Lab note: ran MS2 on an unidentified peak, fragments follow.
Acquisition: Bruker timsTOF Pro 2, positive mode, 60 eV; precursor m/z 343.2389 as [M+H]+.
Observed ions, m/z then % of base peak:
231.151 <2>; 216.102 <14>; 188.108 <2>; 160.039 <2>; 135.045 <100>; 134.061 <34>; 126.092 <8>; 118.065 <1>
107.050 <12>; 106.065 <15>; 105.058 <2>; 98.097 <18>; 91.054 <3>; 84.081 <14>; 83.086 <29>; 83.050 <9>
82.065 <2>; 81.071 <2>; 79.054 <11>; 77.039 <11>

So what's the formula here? C21H30N2O2. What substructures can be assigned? amide, benzene ring, piperidine. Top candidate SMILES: CCC1(C(=O)Nc2ccc(C(=O)N3CCCC(C)C3)cc2C)CCC1.
